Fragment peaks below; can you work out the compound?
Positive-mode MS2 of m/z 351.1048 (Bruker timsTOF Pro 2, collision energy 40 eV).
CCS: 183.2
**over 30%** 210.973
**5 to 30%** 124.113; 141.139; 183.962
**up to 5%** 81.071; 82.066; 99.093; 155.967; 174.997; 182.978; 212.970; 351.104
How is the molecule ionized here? [M+H]+. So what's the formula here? C16H19ClN4OS. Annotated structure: CC1CC(NC(=O)c2c[nH]nc2-c2ccc(Cl)s2)CN1C1CC1. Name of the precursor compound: 3-(5-chlorothiophen-2-yl)-N-(1-cyclopropyl-5-methylpyrrolidin-3-yl)-1H-pyrazole-4-carboxamide.
